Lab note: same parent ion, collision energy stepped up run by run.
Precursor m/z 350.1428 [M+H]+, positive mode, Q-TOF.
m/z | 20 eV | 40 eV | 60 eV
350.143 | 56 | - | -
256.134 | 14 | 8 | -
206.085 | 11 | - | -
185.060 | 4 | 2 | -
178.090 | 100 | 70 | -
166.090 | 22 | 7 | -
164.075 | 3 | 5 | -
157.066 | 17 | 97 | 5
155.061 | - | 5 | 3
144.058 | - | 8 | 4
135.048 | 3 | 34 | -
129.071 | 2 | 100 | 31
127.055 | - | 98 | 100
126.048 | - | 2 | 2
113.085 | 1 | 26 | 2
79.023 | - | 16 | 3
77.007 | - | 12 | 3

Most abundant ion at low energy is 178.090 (C7H16NO2S+); at high energy it is 127.055 (C10H7+).
FRAGMENTS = 256.134 C16H18NO2+; 206.085 C8H16NO3S+; 178.090 C7H16NO2S+; 166.090 C6H16NO2S+; 157.066 C11H9O+; 135.048 C5H11O2S+; 129.071 C10H9+; 127.055 C10H7+
FORMULA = C18H23NO4S
SMILES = c12ccccc1ccc(OCC(=O)N(C)C(C)CS(=O)(=O)CC)c2
